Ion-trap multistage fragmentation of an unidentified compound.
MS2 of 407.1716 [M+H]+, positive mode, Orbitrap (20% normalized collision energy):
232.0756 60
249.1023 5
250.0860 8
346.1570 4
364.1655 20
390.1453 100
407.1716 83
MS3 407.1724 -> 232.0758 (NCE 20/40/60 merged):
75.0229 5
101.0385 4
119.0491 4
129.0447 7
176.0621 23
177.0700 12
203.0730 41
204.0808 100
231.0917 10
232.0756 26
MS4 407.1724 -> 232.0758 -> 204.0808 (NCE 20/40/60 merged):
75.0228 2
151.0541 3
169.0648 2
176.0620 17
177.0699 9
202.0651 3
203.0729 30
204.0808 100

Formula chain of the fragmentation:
C22H23N4O4+ -(C6H13N3O3)-> C16H10NO+ -(CO)-> C15H10N+
Formula	C22H22N4O4
Smiles	NC(=O)NCCCC(NC(=O)c1cc(-c2ccccc2)nc2ccccc12)C(=O)O
Name	EiM08-12208
